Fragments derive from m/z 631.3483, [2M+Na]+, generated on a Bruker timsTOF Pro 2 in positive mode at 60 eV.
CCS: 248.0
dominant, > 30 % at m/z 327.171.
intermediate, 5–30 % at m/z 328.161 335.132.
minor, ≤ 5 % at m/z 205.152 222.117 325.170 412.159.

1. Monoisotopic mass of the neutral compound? 304.1787
2. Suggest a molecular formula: C17H24N2O3
3. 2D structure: COC(=O)c1ccc(NCC(=O)N2CC(C)CC(C)C2)cc1
